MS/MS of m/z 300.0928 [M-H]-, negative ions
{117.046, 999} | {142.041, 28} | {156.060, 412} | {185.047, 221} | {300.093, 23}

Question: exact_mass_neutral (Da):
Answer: 301.0997
Question: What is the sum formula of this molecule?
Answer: C14H15N5OS
Question: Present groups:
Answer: amide, benzene ring, imidazole
Question: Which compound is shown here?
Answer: N-(3-tert-butyl-1,2,4-thiadiazol-5-yl)-1H-1,3-benzodiazole-5-carboxamide
Question: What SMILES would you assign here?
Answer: c12cc(C(=O)Nc3nc(C(C)(C)C)ns3)ccc1[nH]cn2
Question: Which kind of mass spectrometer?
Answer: Bruker timsTOF Pro 2
Question: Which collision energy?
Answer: 40 eV
Question: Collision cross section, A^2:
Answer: 175.6
